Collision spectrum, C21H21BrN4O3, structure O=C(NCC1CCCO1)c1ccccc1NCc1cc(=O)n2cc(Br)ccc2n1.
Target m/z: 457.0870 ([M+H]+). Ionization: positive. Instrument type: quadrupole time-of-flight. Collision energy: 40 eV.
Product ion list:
# moderate (5-30%)
120.0447,236.9665,328.0078,337.9930
# intense (30-100%)
356.0040
Collision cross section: 203.3
